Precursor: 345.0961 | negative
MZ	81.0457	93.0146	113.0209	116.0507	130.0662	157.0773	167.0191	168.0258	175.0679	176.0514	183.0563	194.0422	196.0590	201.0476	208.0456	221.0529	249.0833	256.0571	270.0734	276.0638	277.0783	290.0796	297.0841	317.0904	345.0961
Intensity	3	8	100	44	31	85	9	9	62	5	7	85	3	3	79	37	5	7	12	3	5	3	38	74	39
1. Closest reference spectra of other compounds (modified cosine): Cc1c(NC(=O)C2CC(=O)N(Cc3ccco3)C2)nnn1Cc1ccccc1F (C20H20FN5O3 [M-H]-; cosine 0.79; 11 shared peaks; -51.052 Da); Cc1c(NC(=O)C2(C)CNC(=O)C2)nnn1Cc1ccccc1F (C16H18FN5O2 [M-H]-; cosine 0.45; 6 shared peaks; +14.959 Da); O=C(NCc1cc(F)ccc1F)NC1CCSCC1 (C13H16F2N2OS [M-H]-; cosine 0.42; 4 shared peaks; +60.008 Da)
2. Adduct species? [M-H]-
3. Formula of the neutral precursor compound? C17H13F3N4O
4. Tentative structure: Cc1c(NC(=O)c2cc(F)cc(F)c2)nnn1Cc1ccccc1F
5. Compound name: 3,5-difluoro-N-{1-[(2-fluorophenyl)methyl]-5-methyl-1H-1,2,3-triazol-4-yl}benzamide
6. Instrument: Bruker timsTOF Pro 2
7. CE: 20 eV
8. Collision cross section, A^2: 181.6
